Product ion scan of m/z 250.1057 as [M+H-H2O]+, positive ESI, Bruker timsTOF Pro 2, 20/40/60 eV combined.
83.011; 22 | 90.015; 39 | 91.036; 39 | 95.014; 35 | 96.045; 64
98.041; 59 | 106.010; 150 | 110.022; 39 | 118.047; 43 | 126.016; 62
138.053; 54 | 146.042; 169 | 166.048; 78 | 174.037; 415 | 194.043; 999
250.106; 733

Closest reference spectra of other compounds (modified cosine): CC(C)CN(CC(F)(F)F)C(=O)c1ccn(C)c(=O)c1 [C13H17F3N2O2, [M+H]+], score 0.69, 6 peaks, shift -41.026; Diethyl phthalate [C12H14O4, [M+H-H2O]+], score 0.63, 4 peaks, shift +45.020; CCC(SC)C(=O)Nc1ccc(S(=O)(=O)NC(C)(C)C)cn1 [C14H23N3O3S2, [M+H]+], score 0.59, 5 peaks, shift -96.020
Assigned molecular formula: C11H16F3NO3
Unsaturation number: 3
Deduced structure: CCCCN(CC(F)(F)F)C(=O)C1CC1C(=O)O
Assigned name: 2-[butyl(2,2,2-trifluoroethyl)carbamoyl]cyclopropane-1-carboxylic acid
